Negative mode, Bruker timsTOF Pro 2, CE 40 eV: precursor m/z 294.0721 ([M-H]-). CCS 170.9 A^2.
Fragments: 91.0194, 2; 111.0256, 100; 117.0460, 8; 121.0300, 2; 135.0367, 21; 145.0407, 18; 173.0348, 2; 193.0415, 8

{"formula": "C13H14FN3O2S", "smiles": "Fc1ccccc1OCC(=O)Nc1nnc(C(C)C)s1"}
